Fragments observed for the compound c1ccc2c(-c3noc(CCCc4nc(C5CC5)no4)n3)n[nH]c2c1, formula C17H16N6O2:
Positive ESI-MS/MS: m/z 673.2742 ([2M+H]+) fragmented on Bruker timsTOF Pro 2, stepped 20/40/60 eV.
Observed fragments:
83.060:6; 96.044:3; 125.071:4; 137.071:4; 151.087:6; 159.066:18; 179.082:12; 337.141:100
